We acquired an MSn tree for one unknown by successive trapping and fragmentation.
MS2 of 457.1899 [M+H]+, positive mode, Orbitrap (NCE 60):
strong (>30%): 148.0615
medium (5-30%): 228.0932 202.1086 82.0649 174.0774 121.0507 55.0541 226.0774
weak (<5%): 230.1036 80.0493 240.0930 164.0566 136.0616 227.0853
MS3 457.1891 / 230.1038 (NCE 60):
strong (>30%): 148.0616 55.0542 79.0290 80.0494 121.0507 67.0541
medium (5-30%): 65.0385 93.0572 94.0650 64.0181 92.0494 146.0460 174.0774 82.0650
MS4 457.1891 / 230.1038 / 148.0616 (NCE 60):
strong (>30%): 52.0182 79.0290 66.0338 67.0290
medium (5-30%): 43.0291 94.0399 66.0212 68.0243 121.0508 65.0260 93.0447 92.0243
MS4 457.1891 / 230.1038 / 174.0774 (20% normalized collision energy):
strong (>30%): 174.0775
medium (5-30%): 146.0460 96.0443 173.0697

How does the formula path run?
C24H22FN8O+, minus C13H10FN3 gives C11H12N5O+, minus C5H6O gives C6H6N5+
C24H22FN8O+, minus C13H10FN3 gives C11H12N5O+, minus C3H4O gives C8H8N5+
{"formula": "C24H21FN8O", "smiles": "O=C(Nc1ccc2nc(-c3cccc(F)c3)[nH]c2c1)C1CCN(c2ccc3nncn3n2)CC1"}
